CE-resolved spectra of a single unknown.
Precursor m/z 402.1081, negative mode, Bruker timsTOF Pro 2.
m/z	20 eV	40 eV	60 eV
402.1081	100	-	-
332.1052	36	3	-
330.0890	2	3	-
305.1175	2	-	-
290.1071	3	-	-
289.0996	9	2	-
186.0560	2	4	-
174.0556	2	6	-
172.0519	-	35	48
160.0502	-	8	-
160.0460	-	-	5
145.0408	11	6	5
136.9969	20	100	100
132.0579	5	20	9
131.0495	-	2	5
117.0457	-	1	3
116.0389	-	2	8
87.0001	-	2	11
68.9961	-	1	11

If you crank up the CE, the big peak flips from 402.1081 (C20H15F3N3O3-) to 136.9969 (C3F3N2O-).
Adduct: [M-H]-
Formula: C20H16F3N3O3
Smiles: O=C(c1cccc(-c2noc(C(F)(F)F)n2)c1)N1CCCC1c1ccc(O)cc1
